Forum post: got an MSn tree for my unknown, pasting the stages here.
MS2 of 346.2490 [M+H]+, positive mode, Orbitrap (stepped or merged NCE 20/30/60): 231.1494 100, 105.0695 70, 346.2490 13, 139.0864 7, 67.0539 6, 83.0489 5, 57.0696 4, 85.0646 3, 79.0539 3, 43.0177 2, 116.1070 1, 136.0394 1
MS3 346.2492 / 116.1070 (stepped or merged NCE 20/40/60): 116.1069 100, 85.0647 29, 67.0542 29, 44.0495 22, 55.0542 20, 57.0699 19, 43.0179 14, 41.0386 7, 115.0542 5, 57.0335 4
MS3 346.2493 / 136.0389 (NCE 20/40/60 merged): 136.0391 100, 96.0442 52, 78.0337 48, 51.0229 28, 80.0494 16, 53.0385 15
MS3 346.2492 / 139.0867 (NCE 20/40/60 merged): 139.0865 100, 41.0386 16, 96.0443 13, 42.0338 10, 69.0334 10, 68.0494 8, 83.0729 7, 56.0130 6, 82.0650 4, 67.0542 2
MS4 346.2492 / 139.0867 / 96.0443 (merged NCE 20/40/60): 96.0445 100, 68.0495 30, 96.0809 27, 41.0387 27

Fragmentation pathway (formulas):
C20H32N3O2+, minus C14H18N2O gives C6H14NO+
C20H32N3O2+, minus C13H26N2 gives C7H6NO2+
C20H32N3O2+, minus C13H21NO gives C7H11N2O+, minus C2H5N gives C5H6NO+
Formula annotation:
C20H31N3O2
Predicted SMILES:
CN(C(=O)NCC1CCN(CCc2ccccc2)C1)C1CCOCC1
